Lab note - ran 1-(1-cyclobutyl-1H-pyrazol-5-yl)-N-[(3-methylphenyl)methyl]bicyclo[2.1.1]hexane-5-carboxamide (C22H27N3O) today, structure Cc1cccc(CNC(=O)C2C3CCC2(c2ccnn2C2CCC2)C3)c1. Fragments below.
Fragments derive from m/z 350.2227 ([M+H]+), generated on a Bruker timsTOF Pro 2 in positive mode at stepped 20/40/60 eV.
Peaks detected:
(77.039,3%) C6H5+ / (79.055,3%) C6H7+ / (105.071,36%) C8H9+ / (131.063,3%) C8H7N2+ / (133.077,35%) C8H9N2+ /
(145.078,3%) C9H9N2+ / (147.093,7%) C9H11N2+ / (159.118,3%) / (175.088,19%) C10H11N2O+ / (187.124,6%) C12H15N2+ /
(229.134,8%) C14H17N2O+ / (278.166,12%) C18H20N3+ / (279.163,3%) / (296.177,21%) C18H22N3O+ / (350.224,100%) C22H28N3O+
